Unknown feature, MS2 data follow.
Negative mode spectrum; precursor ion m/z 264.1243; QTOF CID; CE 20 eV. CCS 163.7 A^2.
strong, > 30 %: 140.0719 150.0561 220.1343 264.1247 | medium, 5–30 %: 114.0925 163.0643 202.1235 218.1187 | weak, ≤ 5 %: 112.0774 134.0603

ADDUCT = [M-H]-
PRECURSOR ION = C14H18NO4-
FRAGMENTS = 220.1343 C13H18NO2-; 150.0561 C8H8NO2-; 140.0719 C7H10NO2-
FORMULA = C14H19NO4
RDBE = 6
SMILES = O=C(O)C(CC(C)C)N1C(=O)C2CC=CCC2C1=O
